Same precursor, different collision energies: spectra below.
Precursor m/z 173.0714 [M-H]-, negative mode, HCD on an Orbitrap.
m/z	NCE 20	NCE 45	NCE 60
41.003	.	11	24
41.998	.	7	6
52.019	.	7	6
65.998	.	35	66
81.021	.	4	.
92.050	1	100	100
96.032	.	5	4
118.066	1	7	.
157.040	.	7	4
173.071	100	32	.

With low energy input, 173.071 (C10H9N2O-) is the prominent product ion; with high energy input, 92.050 (C6H6N-) is.
Fragment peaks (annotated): 92.050 C6H6N-; 65.998 C3NO-; 41.003 C2HO-. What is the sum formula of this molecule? C10H10N2O. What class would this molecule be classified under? Organoheterocyclic compounds > Azolines > Pyrazolines. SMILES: C1C(=O)N(c2ccccc2)N=C1C. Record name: edaravone. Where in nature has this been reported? Homo sapiens.
